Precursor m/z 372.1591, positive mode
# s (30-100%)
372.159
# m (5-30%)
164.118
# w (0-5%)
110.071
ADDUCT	[M+H]+
CANDIDATE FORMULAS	C16H25N3O5S (+0.9 ppm), C16H23ClFN5O2 (-1.6 ppm), C17H21N7OS (-2.7 ppm), C13H23F6NO4 (-3.5 ppm), C9H19F6N7O2 (+3.7 ppm); 40 CHNOPSFCl formulas within 5 ppm
FORMULA	C17H21N7OS
FRAGMENTS	164.118 C9H14N3+, 110.071 C5H8N3+
SMILES	Cn1cc(-c2nc(C(=O)NC3CCN(c4nccn4C)CC3)cs2)cn1
INSTRUMENT	Orbitrap ID-X
COLLISION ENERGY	NCE 20%
